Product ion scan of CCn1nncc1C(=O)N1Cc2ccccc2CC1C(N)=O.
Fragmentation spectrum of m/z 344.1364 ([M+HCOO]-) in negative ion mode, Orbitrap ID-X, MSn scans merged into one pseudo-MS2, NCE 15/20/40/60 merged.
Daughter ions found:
41.998=999
44.998=351
68.050=93
96.056=23
115.055=22
158.061=107
199.051=59
201.067=780
298.131=152
